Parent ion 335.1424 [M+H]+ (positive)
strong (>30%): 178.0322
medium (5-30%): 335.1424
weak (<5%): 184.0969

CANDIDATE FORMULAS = C17H22N2O3S (0.0 ppm), C15H16F2N6O (-0.7 ppm), C25H18O (-1.9 ppm), C18H15FN6 (+2.7 ppm); 33 CHNOPSFCl formulas within 5 ppm
FORMULA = C17H22N2O3S
GROUPS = ester, amide, piperidine, thiophene
SMILES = CCOC(=O)C1CCN(C(=O)c2cc3sc(C)cc3n2C)CC1
INSTRUMENT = Orbitrap ID-X
COLLISION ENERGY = 15% (normalized)
